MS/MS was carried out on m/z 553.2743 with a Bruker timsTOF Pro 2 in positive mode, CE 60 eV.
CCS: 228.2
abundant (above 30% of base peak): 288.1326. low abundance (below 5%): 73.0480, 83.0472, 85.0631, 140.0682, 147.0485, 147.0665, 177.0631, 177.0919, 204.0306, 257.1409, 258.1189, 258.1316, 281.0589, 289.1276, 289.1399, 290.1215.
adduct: [2M+Na]+
formula: C13H19N3O3
smiles: CCC1(C(=O)N(C)Cc2noc(C3CC3)n2)COC1
name: N-[(5-cyclopropyl-1,2,4-oxadiazol-3-yl)methyl]-3-ethyl-N-methyloxetane-3-carboxamide
